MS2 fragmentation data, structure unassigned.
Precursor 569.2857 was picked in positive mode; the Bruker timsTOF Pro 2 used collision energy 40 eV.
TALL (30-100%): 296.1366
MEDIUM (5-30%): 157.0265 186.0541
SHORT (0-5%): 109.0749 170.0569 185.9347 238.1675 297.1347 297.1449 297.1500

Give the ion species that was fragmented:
[2M+Na]+
Which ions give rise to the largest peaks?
296.1366 C15H19N3NaO2+; 170.0569 C9H9NNaO+; 157.0265 C8H6NaO2+
Molecular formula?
C15H19N3O2
Output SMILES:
CCn1cc(CN(C)Cc2ccccc2C(=O)O)cn1
